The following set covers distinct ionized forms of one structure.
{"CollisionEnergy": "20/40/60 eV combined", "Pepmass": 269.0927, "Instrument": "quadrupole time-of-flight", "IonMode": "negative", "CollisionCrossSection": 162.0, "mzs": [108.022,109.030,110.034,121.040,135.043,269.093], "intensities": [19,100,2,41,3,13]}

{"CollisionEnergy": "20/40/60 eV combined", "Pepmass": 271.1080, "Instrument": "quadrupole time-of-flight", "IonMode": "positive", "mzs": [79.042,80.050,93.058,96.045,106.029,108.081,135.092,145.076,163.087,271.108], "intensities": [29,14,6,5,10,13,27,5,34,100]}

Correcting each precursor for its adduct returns 270.1000 from 269.0927 as [M-H]-, 270.1007 from 271.1080 as [M+H]+.
{"formula": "C15H14N2O3", "fragments": "from the [M+H]+ precursor, 163.087 C9H11N2O+, 135.092 C8H11N2+, 108.081 C7H10N+, 80.050 C5H6N+, 79.042 C5H5N+", "smiles": "c1cc(C(=O)NCC2COc3ccccc3O2)ccn1"}
